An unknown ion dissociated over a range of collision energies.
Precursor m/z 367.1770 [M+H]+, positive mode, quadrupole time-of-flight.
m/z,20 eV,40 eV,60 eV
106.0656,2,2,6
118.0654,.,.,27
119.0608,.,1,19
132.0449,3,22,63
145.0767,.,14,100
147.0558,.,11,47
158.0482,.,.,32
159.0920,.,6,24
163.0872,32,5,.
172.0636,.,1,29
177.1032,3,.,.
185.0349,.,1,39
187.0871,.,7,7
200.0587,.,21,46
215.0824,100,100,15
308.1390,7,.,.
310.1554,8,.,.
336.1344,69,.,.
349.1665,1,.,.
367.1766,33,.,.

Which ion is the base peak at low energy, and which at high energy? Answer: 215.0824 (C12H11N2O2+) and 145.0767 (C9H9N2+), respectively.
Fragments: 336.1344 C19H18N3O3+; 215.0824 C12H11N2O2+; 200.0587 C11H8N2O2+; 185.0349 C10H5N2O2+; 172.0636 C10H8N2O+; 163.0872 C9H11N2O+; 159.0920 C10H11N2+; 158.0482 C9H6N2O+
Formula: C20H22N4O3
Smiles: C1C(=O)Nc2ccccc2N(C(=O)CNc2ccccc2C(=O)NC)C1C
Name: N-methyl-2-{[2-(2-methyl-4-oxo-2,3,4,5-tetrahydro-1H-1,5-benzodiazepin-1-yl)-2-oxoethyl]amino}benzamide
